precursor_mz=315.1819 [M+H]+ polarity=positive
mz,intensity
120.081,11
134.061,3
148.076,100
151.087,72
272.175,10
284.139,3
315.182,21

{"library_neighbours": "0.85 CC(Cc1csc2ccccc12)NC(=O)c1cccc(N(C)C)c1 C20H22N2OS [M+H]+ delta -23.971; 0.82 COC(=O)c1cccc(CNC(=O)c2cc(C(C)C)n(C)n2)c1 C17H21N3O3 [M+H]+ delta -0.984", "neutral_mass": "314.1743", "formula": "C17H22N4O2", "neutral_losses": "CH5N (methylamine) to 284.139", "name": "1-methyl-N-{[4-(methylcarbamoyl)phenyl]methyl}-5-(propan-2-yl)-1H-pyrazole-3-carboxamide", "smiles": "C(NC(=O)c1cc(C(C)C)n(C)n1)c1ccc(C(=O)NC)cc1", "instrument": "Bruker timsTOF Pro 2", "collision_energy": "20 eV", "ccs": "188.3"}
